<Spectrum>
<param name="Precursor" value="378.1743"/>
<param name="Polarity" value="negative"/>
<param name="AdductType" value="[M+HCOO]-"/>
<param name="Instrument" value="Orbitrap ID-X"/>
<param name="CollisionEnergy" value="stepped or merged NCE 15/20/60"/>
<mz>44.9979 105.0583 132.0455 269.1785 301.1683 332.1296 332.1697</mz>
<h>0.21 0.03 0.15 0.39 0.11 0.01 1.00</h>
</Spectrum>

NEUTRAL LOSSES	CH2O2 (formic acid from the adduct) to 332.1697
FORMULA	C19H27NO2S
SMILES	C[S+]([O-])Cc1cccc(NC(=O)C2CCC3CCCCC3C2)c1
